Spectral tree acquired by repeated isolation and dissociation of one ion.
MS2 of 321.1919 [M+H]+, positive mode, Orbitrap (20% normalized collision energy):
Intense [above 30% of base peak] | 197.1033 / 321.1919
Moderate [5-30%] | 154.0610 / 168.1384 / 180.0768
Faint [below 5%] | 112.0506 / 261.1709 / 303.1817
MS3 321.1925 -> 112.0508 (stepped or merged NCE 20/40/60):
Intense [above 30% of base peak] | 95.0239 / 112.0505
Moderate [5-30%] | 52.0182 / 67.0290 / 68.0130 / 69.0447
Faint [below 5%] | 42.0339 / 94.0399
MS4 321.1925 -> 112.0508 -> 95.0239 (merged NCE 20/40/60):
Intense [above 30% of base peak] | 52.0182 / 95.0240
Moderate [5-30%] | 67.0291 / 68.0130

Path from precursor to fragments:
C16H25N4O3+ -(C12H19NO2)-> C4H6N3O+ -(H3N)-> C4H3N2O+
- What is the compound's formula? C16H24N4O3
- What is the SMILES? COC(=O)c1nccc(NCCNC(=O)CC2CCCCC2)n1
